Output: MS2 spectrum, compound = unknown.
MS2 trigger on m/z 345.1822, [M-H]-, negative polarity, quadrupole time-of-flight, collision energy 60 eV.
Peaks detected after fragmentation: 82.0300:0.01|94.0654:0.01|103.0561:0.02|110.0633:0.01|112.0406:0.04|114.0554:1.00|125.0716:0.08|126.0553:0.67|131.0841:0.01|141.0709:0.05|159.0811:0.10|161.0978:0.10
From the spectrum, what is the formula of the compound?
C19H26N2O4
Can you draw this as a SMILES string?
O=C(CN1CCCC1C(=O)O)NCC1(c2ccccc2)CCOCC1
